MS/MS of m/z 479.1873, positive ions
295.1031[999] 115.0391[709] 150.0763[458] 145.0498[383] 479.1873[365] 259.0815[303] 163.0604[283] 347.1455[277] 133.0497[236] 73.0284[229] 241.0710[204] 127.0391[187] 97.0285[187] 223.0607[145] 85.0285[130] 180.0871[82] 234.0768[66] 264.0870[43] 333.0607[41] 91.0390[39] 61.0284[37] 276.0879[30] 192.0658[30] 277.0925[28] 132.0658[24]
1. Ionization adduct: [M+NH4]+
2. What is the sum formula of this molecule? C19H27NO12
3. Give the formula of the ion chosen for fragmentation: C19H31N2O12+
4. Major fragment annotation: 295.1031 C11H19O9+, 259.0815 C11H15O7+, 241.0710 C11H13O6+, 163.0604 C6H11O5+, 145.0498 C6H9O4+, 133.0497 C5H9O4+, 115.0391 C5H7O3+, 73.0284 C3H5O2+
5. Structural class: Organooxygen compounds / Carbohydrates and carbohydrate conjugates
6. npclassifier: Shikimates and Phenylpropanoids; Phenylethanoids (C6-C2)
7. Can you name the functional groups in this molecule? alcohol; nitro; glycoside; benzene ring
8. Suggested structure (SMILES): O=[N+]([O-])CCc1ccc(OC2OC(COC3OCC(O)C(O)C3O)C(O)C(O)C2O)cc1
9. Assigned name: Thalictricoside
10. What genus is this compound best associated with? Sagittaria
11. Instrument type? Orbitrap ID-X
12. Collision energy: NCE 15%
